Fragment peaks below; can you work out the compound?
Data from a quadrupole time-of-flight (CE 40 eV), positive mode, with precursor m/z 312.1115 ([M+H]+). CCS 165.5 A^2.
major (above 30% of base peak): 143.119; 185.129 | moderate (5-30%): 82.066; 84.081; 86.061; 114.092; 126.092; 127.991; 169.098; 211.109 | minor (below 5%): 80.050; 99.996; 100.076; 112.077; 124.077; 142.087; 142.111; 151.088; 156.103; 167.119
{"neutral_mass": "311.1037", "precursor_ion": "C14H19ClN3O3+", "formula": "C14H18ClN3O3", "rdbe": "7", "smiles": "CC(=O)N1CCOC2CCN(C(=O)c3cc(Cl)c[nH]3)CC21", "name": "1-[6-(4-chloro-1H-pyrrole-2-carbonyl)-octahydro-2H-pyrido[4,3-b][1,4]oxazin-4-yl]ethan-1-one"}
